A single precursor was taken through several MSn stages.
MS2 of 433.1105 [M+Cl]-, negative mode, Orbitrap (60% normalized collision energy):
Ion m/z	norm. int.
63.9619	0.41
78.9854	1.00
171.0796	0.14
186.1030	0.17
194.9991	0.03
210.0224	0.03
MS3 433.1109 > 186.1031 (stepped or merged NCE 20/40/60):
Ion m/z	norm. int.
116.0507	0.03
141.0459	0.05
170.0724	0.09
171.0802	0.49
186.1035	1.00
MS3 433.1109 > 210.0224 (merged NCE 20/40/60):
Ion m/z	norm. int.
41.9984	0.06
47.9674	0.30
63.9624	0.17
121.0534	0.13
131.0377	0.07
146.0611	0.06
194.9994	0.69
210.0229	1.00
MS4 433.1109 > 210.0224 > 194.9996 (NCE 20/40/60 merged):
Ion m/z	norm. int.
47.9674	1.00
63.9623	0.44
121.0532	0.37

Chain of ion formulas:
C20H22ClN4O3S- -(C9H10ClNO3S)-> C11H12N3-
C20H22ClN4O3S- -(C11H14ClN3)-> C9H8NO3S- -(CH3)-> C8H5NO3S-
What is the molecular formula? C20H22N4O3S
Structural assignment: Cc1nn(C)c(NC(=O)Nc2ccc(CS(C)(=O)=O)cc2)c1-c1ccccc1
Substance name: 3-(1,3-dimethyl-4-phenyl-1H-pyrazol-5-yl)-1-[4-(methanesulfonylmethyl)phenyl]urea
